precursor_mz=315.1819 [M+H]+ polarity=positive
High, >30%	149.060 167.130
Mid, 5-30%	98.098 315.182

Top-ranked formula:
C17H22N4O2
Fragment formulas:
167.130 C8H15N4+, 149.060 C9H9O2+, 98.098 C6H12N+
Identify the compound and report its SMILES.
CCc1ccc(C(=O)N2CCC(Cn3cncn3)CC2)c(O)c1
MS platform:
Bruker timsTOF Pro 2
Energy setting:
20 eV
CCS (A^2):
175.9
